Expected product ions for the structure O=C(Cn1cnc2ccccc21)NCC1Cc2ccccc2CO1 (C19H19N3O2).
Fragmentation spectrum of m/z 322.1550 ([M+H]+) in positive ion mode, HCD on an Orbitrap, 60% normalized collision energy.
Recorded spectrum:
| m/z | rel. int. | ion |
|---|---|---|
| 91.054 | 6 | C7H7+ |
| 104.049 | 5 |  |
| 105.070 | 82 | C8H9+ |
| 117.070 | 27 | C9H9+ |
| 119.060 | 100 | C7H7N2+ |
| 129.070 | 29 | C10H9+ |
| 131.060 | 93 | C8H7N2+ |
| 132.068 | 8 | C8H8N2+ |
| 146.096 | 6 | C10H12N+ |
| 159.055 | 11 | C9H7N2O+ |
| 218.092 | 36 | C11H12N3O2+ |
| 322.155 | 4 | C19H20N3O2+ |
